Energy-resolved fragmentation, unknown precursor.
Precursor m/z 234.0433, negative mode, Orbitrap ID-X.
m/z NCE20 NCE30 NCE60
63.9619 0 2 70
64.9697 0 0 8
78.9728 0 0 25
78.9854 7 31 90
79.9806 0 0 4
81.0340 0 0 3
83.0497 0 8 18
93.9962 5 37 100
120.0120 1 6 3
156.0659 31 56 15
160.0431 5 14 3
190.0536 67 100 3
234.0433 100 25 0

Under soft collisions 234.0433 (C8H12NO5S-) leads; under hard collisions 93.9962 (CH4NO2S-) leads.
1. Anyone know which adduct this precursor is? [M-H]-
2. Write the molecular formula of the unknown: C8H13NO5S
3. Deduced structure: CS(=O)(=O)N1CC2COCC2(C(=O)O)C1
